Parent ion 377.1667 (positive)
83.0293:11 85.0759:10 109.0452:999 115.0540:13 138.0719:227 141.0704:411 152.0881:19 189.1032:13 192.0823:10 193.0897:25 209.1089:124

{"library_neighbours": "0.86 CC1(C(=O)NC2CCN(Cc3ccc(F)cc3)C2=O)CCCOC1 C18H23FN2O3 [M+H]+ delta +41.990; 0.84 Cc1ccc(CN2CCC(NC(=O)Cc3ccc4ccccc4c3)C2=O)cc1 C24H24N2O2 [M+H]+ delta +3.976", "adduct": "[M+H]+", "candidate_formulas": "C23H21FN2O2 (+1.9 ppm), C14H27ClF2N2O5 (+4.7 ppm), C11H18F6N8 (+9.5 ppm); 97 CHNOPSFCl formulas within 10 ppm", "formula": "C23H21FN2O2", "diagnostic_ions": "109.0452 = fluorobenzyl", "groups": "amide, lactam, benzene ring, aryl fluoride", "smiles": "O=C(Cc1ccc2ccccc2c1)NC1CCN(Cc2ccc(F)cc2)C1=O", "instrument": "Bruker timsTOF Pro 2", "collision_energy": "40 eV", "ccs": "194.8"}
